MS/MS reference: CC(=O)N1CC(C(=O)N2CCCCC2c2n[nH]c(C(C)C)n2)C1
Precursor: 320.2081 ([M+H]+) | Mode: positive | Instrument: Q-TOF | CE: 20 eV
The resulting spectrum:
84.0813:20[C5H10N+] 112.0873:3[C5H10N3+] 178.0979:27[C9H12N3O+] 195.1606:25[C10H19N4+] 207.1608:29[C11H19N4+] 237.1349:21 249.1714:9[C13H21N4O+] 261.1714:15[C14H21N4O+] 278.1979:10[C14H24N5O+] 320.2086:100[C16H26N5O2+]
